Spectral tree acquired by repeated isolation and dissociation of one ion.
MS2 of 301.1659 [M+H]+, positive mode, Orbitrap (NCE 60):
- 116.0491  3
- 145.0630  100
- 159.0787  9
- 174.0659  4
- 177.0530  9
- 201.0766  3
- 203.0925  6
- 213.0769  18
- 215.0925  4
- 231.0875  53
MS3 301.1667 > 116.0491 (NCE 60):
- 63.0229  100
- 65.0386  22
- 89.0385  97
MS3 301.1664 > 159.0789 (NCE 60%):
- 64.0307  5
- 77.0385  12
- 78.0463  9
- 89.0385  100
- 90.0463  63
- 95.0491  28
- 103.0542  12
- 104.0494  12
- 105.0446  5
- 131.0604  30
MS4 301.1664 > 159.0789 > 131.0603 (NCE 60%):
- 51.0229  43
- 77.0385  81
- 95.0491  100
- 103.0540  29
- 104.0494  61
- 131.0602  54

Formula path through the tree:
C16H21N4O2+ -(C8H15N3O2)-> C8H6N+
MolecularFormula: C16H20N4O2
Translate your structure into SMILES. CCC1(C)COCCN1C(=O)c1ccc(-n2cnnc2)cc1
